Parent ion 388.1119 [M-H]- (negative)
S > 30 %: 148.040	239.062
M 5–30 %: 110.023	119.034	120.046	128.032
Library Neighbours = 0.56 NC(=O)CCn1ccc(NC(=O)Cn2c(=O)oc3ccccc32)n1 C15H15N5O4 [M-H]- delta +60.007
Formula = C19H17F2N3O4
Smiles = O=C(CCN1C(=O)COc2ccccc21)NCC(=O)Nc1ccc(F)c(F)c1
Instrument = Bruker timsTOF Pro 2
Collision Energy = stepped 20/40/60 eV
Ccs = 185.8
